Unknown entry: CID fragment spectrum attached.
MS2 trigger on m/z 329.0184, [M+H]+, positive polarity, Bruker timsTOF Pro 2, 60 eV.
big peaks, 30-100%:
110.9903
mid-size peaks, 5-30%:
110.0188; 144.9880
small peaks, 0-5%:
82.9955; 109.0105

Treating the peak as [M+H]+ leaves a neutral of 329.0184 - 1.0073 = 328.0111 Da.
10 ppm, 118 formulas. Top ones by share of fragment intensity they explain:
C14H8F3O4P -0.3 ppm, 100%
C10H8N4O7S -0.8 ppm, 100%
C15H8ClF3O3 -0.9 ppm, 100%
C13H13ClN2O2S2 +1.3 ppm, 100%
Same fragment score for C13H13ClN2O2S2 and C14H8F3O4P; reported formula C13H13ClN2O2S2 (error +1.3 ppm, RDBE 8).
Main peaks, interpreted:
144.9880 C6H6ClS+, loss of C7H8N2O2S
110.9903 C5H3OS+, loss of C8H11ClN2OS
110.0188 C6H6S+, loss of C7H8ClN2O2S
109.0105 C6H5S+, loss of C7H9ClN2O2S
82.9955 C4H3S+, loss of C9H11ClN2O2S
Substructure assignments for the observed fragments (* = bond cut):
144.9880 *CCc1ccc(Cl)s1
110.9903 *C(=O)c1cccs1
110.0188 *CCc1ccc(*)s1
109.0105 *CCc1ccc(*)s1
Annotated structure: N-[2-(5-chlorothiophen-2-yl)ethyl]-2-[(thiophen-2-yl)formamido]acetamide (C13H13ClN2O2S2), C(=O)(NCC(=O)NCCc1ccc(Cl)s1)c1cccs1
